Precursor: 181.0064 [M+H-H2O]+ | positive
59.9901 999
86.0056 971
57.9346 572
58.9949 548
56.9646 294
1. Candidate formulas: C5H8F2N2S2 (0.0 ppm), C7H6N2O3S (-1.1 ppm), C5H8FO5P (+1.8 ppm), C10H2F4 (+2.1 ppm), C7H3F5O (-3.6 ppm); 6 CHNOPSFCl formulas within 5 ppm
2. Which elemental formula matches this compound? C7H6N2O3S
3. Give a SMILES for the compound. n12c(ncc(C(=O)O)c1=O)SCC2
4. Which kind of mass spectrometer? Orbitrap ID-X
5. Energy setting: NCE 60%
